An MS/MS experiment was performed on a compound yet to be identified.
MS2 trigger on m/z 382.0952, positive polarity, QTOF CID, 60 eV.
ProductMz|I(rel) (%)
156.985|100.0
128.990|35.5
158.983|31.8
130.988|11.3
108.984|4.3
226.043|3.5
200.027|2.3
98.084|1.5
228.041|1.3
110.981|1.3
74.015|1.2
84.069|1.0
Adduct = [M+H]+
Formula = C15H16ClF4N3O2
Groups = amide, tertiary amine, benzene ring, piperazine, trifluoromethyl, aryl fluoride, aryl chloride
Name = 2-[4-(5-chloro-2-fluorobenzoyl)piperazin-1-yl]-N-(2,2,2-trifluoroethyl)acetamide
Smiles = O=C(CN1CCN(C(=O)c2cc(Cl)ccc2F)CC1)NCC(F)(F)F
